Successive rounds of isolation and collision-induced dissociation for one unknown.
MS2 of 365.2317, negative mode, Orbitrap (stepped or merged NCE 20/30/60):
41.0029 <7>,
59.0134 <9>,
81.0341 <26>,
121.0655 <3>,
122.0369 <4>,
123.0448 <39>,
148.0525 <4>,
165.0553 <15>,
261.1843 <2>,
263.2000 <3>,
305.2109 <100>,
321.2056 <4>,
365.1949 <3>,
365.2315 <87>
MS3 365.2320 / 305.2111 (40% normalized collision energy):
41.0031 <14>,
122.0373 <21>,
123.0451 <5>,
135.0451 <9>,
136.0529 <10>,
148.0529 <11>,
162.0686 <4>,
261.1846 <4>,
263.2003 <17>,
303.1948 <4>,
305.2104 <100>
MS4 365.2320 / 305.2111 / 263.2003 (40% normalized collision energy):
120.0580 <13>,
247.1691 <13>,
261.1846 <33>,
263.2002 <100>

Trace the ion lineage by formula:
C21H33O5-, minus C2H4O2 gives C19H29O3-, minus C2H2O gives C17H27O2-
Adduct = [M-H]-
Formula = C21H34O5
Name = [(2R,12S)-1-(3,5-dihydroxyphenyl)-12-hydroxytridecan-2-yl] acetate
Smiles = CC(=O)OC(CCCCCCCCCC(C)O)Cc1cc(O)cc(O)c1
